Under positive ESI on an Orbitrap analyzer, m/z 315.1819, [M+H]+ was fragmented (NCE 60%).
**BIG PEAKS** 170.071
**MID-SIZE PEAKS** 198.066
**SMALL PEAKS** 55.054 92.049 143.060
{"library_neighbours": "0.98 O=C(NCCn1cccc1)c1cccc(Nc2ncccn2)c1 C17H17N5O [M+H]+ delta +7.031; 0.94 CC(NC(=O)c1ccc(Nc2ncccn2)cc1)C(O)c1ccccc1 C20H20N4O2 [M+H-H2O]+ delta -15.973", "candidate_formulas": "C10H22N10S (-1.1 ppm), C17H22N4O2 (+1.1 ppm), C13H27FO7 (+1.7 ppm), C14H23FN4O3 (-2.5 ppm), C14H26ClF3N2 (+3.1 ppm); 14 CHNOPSFCl formulas within 5 ppm", "formula": "C17H22N4O2", "precursor_ion": "C17H23N4O2+", "fragments": "198.066 C11H8N3O+, 170.071 C10H8N3+, 55.054 C4H7+", "rdbe": "9", "groups": "amide; alcohol; aniline nitrogen; benzene ring; pyrimidine", "smiles": "CCC(C)C(CO)NC(=O)c1cccc(Nc2ncccn2)c1"}
